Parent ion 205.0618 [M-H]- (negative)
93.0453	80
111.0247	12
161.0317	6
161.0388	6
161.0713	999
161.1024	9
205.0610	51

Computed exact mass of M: 206.0691
Which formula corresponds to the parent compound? C10H10N2O3
Write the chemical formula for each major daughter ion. 161.0713 C9H9N2O-, 93.0453 C5H5N2-
Loss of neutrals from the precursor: CO2 (carbon dioxide) to 161.0713
Suggested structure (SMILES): O=C(O)c1ccnc(NC(=O)C2CC2)c1
Instrument: Orbitrap ID-X
CE: 20% (normalized)
